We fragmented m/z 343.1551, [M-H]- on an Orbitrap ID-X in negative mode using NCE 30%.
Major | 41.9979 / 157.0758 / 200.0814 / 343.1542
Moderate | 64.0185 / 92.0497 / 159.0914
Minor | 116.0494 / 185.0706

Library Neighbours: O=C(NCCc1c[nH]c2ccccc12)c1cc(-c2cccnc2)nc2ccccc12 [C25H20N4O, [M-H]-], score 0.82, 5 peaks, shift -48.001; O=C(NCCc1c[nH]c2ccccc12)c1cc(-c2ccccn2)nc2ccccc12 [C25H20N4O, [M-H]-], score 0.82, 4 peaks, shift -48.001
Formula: C21H20N4O
Fragments: 200.0814 C11H10N3O-; 159.0914 C10H11N2-; 157.0758 C10H9N2-; 64.0185 C4H2N-; 41.9979 CNO-
Diagnostic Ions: 41.9979 = cyanate
Name: N-[2-(1H-indol-3-yl)ethyl]-4-methyl-1-phenyl-1H-pyrazole-5-carboxamide
Smiles: Cc1cnn(-c2ccccc2)c1C(=O)NCCc1c[nH]c2ccccc12
